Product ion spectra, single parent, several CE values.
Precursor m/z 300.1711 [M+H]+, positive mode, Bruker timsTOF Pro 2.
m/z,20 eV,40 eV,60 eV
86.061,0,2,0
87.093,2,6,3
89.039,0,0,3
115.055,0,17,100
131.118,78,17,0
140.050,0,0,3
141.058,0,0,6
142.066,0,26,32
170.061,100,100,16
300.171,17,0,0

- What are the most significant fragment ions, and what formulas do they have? 170.061 C11H8NO+; 142.066 C10H8N+; 131.118 C6H15N2O+
- State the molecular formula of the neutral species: C17H21N3O2
- Name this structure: (3S,4S)-4-(dimethylamino)-1-(4-phenyl-1H-pyrrole-3-carbonyl)pyrrolidin-3-ol
- Predicted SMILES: CN(C)C1CN(C(=O)c2c[nH]cc2-c2ccccc2)CC1O
